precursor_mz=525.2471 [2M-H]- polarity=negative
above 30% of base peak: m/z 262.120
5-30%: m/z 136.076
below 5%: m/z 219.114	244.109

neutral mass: 263.1270
formula: C13H17N3O3
precursor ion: C26H33N6O6-
fragments: 262.120 C13H16N3O3-, 244.109 C13H14N3O2-, 219.114 C12H15N2O2-, 136.076 C8H10NO-
rdbe: 7
smiles: CC(C)c1cc(C(=O)NC2(C(N)=O)CC2)cc(O)n1
instrument: Bruker timsTOF Pro 2
collision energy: 20/40/60 eV combined
ccs: 279.0
